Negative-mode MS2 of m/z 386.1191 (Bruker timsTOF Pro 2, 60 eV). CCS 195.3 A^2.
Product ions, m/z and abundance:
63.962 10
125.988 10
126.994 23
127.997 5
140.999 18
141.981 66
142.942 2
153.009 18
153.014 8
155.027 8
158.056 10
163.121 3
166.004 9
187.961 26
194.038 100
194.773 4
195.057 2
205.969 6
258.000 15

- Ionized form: [M-H]-
- Provide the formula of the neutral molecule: C18H26ClNO4S
- Molecular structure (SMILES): CCC1(NS(=O)(=O)c2cc(Cl)ccc2OCC2CCC2)CCOCC1
- Annotated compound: 5-chloro-2-(cyclobutylmethoxy)-N-(4-ethyloxan-4-yl)benzene-1-sulfonamide
